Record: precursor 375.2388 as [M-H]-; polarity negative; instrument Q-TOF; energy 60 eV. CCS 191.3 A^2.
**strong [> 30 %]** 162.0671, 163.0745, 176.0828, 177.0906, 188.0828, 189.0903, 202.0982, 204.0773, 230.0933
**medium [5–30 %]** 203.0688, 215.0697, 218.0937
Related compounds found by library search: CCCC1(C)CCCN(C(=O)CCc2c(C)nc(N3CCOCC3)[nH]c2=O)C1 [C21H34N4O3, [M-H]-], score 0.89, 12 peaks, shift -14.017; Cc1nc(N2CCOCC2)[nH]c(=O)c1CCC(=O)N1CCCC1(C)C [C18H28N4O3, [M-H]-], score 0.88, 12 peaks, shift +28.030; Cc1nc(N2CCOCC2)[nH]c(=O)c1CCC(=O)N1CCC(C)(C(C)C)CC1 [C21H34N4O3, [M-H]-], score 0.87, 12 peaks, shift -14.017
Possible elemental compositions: C20H32N4O3 (-3.6 ppm), C13H32N10OS (-5.4 ppm), C20H34F2O4 (+9.5 ppm); 24 CHNOPSFCl formulas within 10 ppm
Predicted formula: C20H32N4O3
Major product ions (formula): 230.0933 C12H12N3O2-, 218.0937 C11H12N3O2-, 204.0773 C10H10N3O2-, 202.0982 C11H12N3O-, 188.0828 C10H10N3O-, 176.0828 C9H10N3O-, 162.0671 C8H8N3O-
SMILES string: CCC1CCCN(C(=O)CCc2c(C)nc(N3CCOCC3)[nH]c2=O)CC1
What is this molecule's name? 5-[3-(4-ethylazepan-1-yl)-3-oxopropyl]-6-methyl-2-(morpholin-4-yl)-3,4-dihydropyrimidin-4-one
